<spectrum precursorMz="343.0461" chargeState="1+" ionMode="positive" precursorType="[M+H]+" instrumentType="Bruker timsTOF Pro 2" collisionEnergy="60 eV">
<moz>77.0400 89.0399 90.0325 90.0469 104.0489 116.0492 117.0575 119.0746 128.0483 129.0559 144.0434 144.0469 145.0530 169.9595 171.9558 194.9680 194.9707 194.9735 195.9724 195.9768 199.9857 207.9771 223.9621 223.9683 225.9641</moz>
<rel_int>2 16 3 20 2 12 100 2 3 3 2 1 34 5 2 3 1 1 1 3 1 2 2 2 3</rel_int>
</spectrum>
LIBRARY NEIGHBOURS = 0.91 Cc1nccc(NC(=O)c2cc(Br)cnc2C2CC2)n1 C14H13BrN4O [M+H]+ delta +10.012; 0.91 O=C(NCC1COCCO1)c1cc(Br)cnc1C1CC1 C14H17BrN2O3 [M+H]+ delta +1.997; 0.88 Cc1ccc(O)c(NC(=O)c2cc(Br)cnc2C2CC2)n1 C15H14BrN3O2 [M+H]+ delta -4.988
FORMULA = C14H16BrFN2O2
GROUPS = amide; alcohol; pyridine; pyrrolidine; aryl bromide
SMILES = O=C(c1cc(Br)cnc1C1CC1)N1CCC(F)(CO)C1
